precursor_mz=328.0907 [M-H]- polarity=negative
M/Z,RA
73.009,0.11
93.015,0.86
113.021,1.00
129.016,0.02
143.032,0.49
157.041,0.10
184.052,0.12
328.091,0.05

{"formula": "C17H13F2N3O2", "fragments": "184.052 C10H6N3O-; 143.032 C7H5F2O-; 113.021 C6H3F2-", "name": "3,6-difluoro-2-methoxy-N-(1-phenyl-1H-pyrazol-4-yl)benzamide", "smiles": "COc1c(F)ccc(F)c1C(=O)Nc1cnn(-c2ccccc2)c1", "instrument": "Bruker timsTOF Pro 2", "collision_energy": "stepped 20/40/60 eV", "ccs": "178.0"}
